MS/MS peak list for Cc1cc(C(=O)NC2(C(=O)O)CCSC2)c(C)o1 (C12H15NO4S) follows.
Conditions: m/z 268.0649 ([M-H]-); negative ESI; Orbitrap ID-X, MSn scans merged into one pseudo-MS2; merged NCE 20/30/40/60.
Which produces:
<mzs>178.0869 136.0766 120.0453 41.9983 95.0502 41.0031 51.0238 163.0636 57.0344 121.0532 93.0345 268.0643 94.0661 137.0606 121.0294 122.0372 224.0746 96.0454 160.0764 40.0190</mzs>
<intensities>100 97 95 65 38 32 22 18 16 11 9 9 7 5 4 4 3 3 3 3</intensities>
<label>"C10H12NO2-" "C8H10NO-" "C7H6NO-" "CNO-" "C6H7O-" "C2HO-" "C4H3-" "C9H9NO2-" "C3H5O-" "C7H7NO-" "C6H5O-" "C12H14NO4S-" "C6H8N-" "" "C7H5O2-" "C7H6O2-" "C11H14NO2S-" "C5H6NO-" "C10H10NO-" "C2H2N-"</label>
